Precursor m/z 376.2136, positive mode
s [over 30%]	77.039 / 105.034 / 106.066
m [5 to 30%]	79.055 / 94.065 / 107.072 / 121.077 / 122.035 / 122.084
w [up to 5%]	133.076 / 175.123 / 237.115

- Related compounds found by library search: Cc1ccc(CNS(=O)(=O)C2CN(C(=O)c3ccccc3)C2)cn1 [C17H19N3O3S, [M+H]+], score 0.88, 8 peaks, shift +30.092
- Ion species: [M+H]+
- Neutral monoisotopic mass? 375.2059
- Possible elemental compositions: C22H25N5O (+1.1 ppm), C16H32F3NO3S (+2.2 ppm), C20H30N3O2P (-3.3 ppm); 45 CHNOPSFCl formulas within 10 ppm
- Best-fit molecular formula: C22H25N5O
- Major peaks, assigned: 122.084 C7H10N2+; 122.035 C5H4N3O+; 121.077 C7H9N2+; 106.066 C7H8N+; 105.034 C7H5O+; 94.065 C6H8N+; 79.055 C6H7+; 77.039 C6H5+
- Is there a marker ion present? 105.034 = benzoyl; 77.039 = phenyl
- Does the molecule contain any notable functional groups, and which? amide; tertiary amine; benzene ring; pyridine; piperidine; pyrazole
- Deduced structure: Cc1cc(CN2CCCC(c3n[nH]cc3NC(=O)c3ccccc3)C2)ccn1
- Instrument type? Bruker timsTOF Pro 2
- CE: 60 eV
- CCS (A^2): 193.9
